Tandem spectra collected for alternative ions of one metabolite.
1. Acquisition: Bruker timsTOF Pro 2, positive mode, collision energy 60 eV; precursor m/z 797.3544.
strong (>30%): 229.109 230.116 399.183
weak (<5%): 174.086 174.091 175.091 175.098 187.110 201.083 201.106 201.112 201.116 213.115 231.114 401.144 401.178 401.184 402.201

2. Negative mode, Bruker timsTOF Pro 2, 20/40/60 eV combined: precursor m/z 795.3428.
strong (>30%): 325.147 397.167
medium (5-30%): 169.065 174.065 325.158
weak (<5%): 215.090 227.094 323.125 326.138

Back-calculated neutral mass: 398.1736 from 797.3544 as [2M+H]+, 398.1750 from 795.3428 as [2M-H]-.
1. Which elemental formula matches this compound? C24H22N4O2
2. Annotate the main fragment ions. from the [2M+H]+ precursor, 399.183 C24H23N4O2+, 229.109 C12H13N4O+
3. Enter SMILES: CC(Oc1ccc(-c2ccccc2)cc1)C(=O)Nc1cccc(-c2nncn2C)c1
4. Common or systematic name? 2-{[1,1'-biphenyl]-4-yloxy}-N-[3-(4-methyl-4H-1,2,4-triazol-3-yl)phenyl]propanamide
